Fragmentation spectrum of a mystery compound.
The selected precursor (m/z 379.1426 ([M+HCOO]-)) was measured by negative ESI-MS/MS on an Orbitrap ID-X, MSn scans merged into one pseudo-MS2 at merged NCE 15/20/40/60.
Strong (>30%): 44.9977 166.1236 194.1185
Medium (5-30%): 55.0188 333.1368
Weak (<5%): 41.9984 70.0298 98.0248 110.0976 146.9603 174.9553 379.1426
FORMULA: C18H23ClN2O2
SMILES: CC1CCC(NC(=O)C2CC(=O)N(c3ccc(Cl)cc3)C2)CC1
NAME: 1-(4-chlorophenyl)-N-(4-methylcyclohexyl)-5-oxopyrrolidine-3-carboxamide
